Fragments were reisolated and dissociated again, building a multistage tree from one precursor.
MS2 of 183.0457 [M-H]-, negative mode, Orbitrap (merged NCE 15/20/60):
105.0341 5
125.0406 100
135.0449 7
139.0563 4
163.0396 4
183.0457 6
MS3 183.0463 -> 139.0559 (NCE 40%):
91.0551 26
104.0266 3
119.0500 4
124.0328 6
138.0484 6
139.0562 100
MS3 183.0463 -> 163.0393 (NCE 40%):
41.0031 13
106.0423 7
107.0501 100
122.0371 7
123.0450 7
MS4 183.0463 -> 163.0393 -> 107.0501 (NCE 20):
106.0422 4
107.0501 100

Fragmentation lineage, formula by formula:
C9H8FO3- -(CO2)-> C8H8FO-
C9H8FO3- -(FH)-> C9H7O3- -(C2O2)-> C7H7O-
1. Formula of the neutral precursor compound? C9H9FO3
2. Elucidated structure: Cc1ccc(F)c(OCC(=O)O)c1
